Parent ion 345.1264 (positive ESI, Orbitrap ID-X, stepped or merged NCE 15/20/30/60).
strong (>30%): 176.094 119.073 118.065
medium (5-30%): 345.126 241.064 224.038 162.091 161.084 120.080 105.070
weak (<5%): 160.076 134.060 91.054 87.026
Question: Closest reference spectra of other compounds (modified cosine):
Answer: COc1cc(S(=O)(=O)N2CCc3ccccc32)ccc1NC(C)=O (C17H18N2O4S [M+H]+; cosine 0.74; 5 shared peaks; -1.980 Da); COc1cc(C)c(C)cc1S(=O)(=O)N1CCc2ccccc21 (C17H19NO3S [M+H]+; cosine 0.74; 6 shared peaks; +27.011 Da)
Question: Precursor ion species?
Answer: [M+H]+
Question: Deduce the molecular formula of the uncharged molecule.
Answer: C18H20N2O3S
Question: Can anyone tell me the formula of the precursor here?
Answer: C18H21N2O3S+
Question: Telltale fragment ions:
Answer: 91.054 = benzyl/tropylium
Question: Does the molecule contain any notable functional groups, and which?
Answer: amide; sulfonamide; benzene ring
Question: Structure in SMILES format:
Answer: CC(=O)N1CCc2cc(S(=O)(=O)NC(C)c3ccccc3)ccc21
